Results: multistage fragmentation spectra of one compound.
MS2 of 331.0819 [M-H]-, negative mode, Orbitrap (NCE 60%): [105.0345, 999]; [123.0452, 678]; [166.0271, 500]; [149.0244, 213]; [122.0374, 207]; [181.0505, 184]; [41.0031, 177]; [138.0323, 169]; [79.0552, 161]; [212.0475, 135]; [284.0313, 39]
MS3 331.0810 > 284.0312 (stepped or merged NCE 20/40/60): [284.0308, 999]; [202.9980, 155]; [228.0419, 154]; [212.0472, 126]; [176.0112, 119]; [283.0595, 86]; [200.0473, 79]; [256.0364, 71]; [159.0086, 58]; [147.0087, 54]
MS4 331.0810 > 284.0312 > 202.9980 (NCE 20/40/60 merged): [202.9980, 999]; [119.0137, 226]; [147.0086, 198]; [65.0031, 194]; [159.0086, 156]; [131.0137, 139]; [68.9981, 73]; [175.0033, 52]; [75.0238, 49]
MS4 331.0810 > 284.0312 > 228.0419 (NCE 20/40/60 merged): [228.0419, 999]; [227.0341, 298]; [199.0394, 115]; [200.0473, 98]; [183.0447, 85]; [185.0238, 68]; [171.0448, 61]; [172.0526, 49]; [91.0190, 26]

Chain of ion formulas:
C17H15O7- -(C2H7O)-> C15H8O6- -(C2O2)-> C13H8O4-
1. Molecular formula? C17H16O7
2. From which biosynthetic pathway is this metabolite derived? Polyketides; Aromatic polyketides; Benzophenones
3. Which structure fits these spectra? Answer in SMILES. COC(=O)c1cc(OC)cc(O)c1C(=O)c1c(O)cc(C)cc1O
4. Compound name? Isosulochrin
5. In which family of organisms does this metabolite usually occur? Amphisphaeriaceae
